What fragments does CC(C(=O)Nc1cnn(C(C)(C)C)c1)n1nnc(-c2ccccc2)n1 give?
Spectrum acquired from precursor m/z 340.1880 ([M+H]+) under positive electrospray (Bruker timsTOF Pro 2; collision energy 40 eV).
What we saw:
110.035	999	C4H4N3O+
104.050	384	C7H6N+
170.072	238
145.076	157
186.091	136
256.119	133
82.040	98	C3H4N3+
147.092	91
187.097	85
228.124	74
83.048	73
110.072	69	C5H8N3+
125.082	59
95.060	53
77.039	47	C6H5+
152.070	47
185.082	41	C10H9N4+
153.077	35
138.067	34	C6H8N3O+
122.072	29	C6H8N3+
Collision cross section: 194.9
